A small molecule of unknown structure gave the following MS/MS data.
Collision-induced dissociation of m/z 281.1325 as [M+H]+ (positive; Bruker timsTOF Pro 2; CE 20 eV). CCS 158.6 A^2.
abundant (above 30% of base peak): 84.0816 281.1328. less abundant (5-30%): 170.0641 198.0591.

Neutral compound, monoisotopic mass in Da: 280.1245. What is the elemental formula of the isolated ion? C14H21N2O2S+. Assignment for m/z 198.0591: C9H12NO2S+. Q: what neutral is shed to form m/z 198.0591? C5H9N. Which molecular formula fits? C14H20N2O2S. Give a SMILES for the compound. O1CCN(C(=O)C2CCCCN2)CC1c1cccs1.
